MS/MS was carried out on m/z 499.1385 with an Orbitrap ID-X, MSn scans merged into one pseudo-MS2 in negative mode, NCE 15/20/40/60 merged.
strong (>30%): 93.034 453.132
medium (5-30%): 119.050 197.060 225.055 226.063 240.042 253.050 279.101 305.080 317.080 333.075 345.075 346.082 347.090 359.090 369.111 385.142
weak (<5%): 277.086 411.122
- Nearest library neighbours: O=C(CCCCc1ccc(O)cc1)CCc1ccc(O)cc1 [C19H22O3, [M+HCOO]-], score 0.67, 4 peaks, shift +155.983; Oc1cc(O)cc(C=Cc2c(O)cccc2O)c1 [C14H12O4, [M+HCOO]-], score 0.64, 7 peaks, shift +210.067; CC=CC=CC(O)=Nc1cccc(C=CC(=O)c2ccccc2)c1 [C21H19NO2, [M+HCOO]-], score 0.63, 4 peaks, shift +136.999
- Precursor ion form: [M+HCOO]-
- What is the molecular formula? C28H22O6
- Which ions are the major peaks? 453.132 C28H21O6-; 225.055 C14H9O3-; 93.034 C6H5O-
- Metabolite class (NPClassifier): Shikimates and Phenylpropanoids; Stilbenoids
- Name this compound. Epsilon-viniferin
- Elucidated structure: Oc1ccc(C=Cc2cc(O)cc3c2C(c2cc(O)cc(O)c2)C(c2ccc(O)cc2)O3)cc1
- Producer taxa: Vitis vinifera, Gnetum parvifolium, Vitis heyneana, Gnetum latifolium and 39 more
